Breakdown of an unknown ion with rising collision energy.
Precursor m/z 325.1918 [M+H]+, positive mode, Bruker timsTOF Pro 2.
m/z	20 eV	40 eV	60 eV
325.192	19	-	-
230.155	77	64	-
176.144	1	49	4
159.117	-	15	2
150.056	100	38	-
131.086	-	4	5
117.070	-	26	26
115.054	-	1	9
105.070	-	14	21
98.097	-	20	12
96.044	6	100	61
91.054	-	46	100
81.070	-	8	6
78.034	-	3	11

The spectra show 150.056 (C8H8NO2+) as the strongest signal at low energy, with 91.054 (C7H7+) taking its place at high energy.
1. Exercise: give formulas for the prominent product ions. 230.155 C15H20NO+; 176.144 C12H18N+; 159.117 C12H15+; 150.056 C8H8NO2+; 117.070 C9H9+; 105.070 C8H9+; 98.097 C6H12N+; 96.044 C5H6NO+
2. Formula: C20H24N2O2
3. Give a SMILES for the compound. CC1(c2ccccc2)CCCN(C(=O)CCn2ccccc2=O)C1
